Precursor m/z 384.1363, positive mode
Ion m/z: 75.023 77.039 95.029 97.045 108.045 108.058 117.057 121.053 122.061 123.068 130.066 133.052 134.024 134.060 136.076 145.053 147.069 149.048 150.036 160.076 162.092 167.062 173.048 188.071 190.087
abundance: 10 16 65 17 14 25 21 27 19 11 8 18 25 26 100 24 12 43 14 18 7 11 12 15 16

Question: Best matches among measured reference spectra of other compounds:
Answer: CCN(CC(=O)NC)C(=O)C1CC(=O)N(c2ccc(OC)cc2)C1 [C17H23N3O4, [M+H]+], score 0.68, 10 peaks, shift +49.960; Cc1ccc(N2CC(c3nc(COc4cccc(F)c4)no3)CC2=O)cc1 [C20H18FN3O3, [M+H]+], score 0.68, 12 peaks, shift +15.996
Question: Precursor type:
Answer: [M+H]+
Question: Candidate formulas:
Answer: C15H28Cl2N3O2P (-1.6 ppm), C20H18FN3O4 (+2.3 ppm), C17H22ClF4NO2 (+3.9 ppm), C16H24ClF2NO5 (-5.4 ppm); 120 CHNOPSFCl formulas within 10 ppm
Question: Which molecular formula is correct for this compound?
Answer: C20H18FN3O4
Question: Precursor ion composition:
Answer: C20H19FN3O4+
Question: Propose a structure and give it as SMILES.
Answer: COc1ccc(N2CC(c3nc(COc4cccc(F)c4)no3)CC2=O)cc1
Question: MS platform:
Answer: Bruker timsTOF Pro 2
Question: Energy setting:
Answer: 60 eV
Question: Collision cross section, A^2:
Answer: 184.0
